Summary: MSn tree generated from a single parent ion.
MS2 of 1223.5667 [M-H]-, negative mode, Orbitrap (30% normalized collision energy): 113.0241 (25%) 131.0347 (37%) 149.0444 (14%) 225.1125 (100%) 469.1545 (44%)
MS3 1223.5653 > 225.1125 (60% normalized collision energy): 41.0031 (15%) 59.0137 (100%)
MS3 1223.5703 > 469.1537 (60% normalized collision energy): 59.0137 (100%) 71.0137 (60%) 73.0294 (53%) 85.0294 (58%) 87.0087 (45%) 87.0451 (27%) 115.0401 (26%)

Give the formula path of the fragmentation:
C57H91O28- -(C39H62O14)-> C18H29O14-
Question: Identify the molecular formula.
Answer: C57H92O28
Question: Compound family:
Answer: Terpene glycosides
Question: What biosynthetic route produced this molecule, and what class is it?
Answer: Terpenoids > Triterpenoids
Question: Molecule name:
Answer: Butyroside B
Question: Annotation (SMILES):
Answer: CC1OC(OC2C(OC(=O)C34CCC(C)(C)CC3C3=CCC5C6(C)CC(O)C(OC7OC(CO)C(O)C(O)C7O)C(C)(CO)C6C(O)CC5(C)C3(C)CC4O)OCC(O)C2O)C(O)C(O)C1OC1OCC(O)C(OC2OCC(O)(CO)C2O)C1O
Question: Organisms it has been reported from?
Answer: Diploknema butyracea
